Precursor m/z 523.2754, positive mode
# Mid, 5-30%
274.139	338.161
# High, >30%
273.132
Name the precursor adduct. [2M+Na]+. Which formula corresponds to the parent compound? C12H18N4O2. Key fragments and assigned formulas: 273.132 C12H18N4NaO2+. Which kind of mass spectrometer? Bruker timsTOF Pro 2. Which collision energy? 40 eV. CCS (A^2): 220.7.
